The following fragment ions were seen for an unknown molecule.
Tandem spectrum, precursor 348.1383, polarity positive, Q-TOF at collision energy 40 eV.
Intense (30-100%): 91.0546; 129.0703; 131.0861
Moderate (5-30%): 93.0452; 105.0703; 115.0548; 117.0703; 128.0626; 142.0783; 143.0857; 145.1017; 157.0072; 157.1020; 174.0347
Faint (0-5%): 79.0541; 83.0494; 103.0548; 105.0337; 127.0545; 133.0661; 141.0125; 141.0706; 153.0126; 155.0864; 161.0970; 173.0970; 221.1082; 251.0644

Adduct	[M+H]+
Neutral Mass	347.1304
Precursor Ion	C17H22N3O3S+
Fragments	157.1020 C12H13+, 157.0072 C5H5N2O2S+, 142.0783 C11H10+, 131.0861 C10H11+, 129.0703 C10H9+, 128.0626 C10H8+, 93.0452 C5H5N2+, 91.0546 C7H7+
Formula	C17H21N3O3S
Rdbe	9
Groups	aniline nitrogen; sulfonamide; benzene ring; pyridine
Smiles	NS(=O)(=O)c1cccnc1NCC1(c2ccccc2)CCOCC1
